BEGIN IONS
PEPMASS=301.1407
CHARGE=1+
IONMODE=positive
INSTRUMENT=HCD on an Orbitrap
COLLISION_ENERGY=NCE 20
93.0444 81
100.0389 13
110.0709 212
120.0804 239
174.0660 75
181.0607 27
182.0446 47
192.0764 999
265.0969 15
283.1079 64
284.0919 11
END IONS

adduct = [M+H]+
formula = C14H16N6O2
fragments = 192.0764 C9H10N3O2+; 174.0660 C9H8N3O+; 110.0709 C5H8N3+; 93.0444 C5H5N2+
smiles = C(=NNC(=O)CCC(=O)NN=Cc1ccc[nH]1)c1ccc[nH]1
